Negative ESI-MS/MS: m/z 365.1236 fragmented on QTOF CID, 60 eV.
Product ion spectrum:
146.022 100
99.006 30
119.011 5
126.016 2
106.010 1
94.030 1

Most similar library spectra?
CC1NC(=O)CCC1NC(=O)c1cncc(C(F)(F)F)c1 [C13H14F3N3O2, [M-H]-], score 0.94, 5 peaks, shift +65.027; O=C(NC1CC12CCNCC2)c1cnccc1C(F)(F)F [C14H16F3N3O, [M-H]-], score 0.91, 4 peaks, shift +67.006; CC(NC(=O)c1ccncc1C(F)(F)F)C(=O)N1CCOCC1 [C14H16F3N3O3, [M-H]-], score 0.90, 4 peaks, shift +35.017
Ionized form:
[M-H]-
Top-ranked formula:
C17H17F3N4O2
Formula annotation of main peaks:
146.022 C6H3F3N-
Functional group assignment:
amide; pyridine; morpholine; trifluoromethyl
Q: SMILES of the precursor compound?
O=C(NCc1cccc(N2CCOCC2)n1)c1cncc(C(F)(F)F)c1
